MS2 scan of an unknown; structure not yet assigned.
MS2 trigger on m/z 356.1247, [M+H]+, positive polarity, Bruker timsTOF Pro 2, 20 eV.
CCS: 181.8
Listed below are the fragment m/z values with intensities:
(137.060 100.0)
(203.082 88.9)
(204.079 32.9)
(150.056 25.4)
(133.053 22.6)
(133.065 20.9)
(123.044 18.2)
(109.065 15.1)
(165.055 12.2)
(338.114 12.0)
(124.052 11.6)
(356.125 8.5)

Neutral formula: C18H17N3O5. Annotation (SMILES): COc1ccc(OCC(=O)Nc2nonc2-c2ccc(OC)cc2)cc1.
